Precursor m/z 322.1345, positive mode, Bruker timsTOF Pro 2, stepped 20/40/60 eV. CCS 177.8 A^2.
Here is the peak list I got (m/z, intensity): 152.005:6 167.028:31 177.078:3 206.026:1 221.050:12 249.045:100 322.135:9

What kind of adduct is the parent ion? [M+H]+
Q: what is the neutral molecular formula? C14H19N5O2S
Please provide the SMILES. COc1ccc(-n2cnnc2SCC(=O)N(C)C(C)C)cn1
